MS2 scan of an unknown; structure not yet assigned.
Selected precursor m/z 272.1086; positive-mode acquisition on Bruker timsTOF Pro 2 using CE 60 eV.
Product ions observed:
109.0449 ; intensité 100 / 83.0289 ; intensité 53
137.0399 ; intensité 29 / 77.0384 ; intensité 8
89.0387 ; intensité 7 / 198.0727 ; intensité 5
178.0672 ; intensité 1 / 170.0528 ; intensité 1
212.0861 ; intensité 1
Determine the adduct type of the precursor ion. [M+H-H2O]+. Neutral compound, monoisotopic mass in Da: 289.1114. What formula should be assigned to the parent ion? C16H15FNO2+. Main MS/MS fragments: 198.0727 C13H9FN+; 137.0399 C8H6FO+; 109.0449 C7H6F+; 89.0387 C7H5+; 77.0384 C6H5+. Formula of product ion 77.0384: C6H5+. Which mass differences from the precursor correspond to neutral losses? C3H6O2 (C3H6O2 (methyl acetate or propionic acid)) to 198.0727. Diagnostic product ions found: 109.0449 = fluorobenzyl, 77.0384 = phenyl. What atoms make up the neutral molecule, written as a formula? C16H16FNO3. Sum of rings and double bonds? 9. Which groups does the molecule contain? amide; alcohol; methoxy; benzene ring; aryl fluoride. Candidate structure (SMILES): c1(F)c(C)cccc1C(=O)Nc1ccc(OC)c(CO)c1. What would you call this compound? 2-fluoro-N-[3-(hydroxymethyl)-4-methoxyphenyl]-3-methylbenzamide.
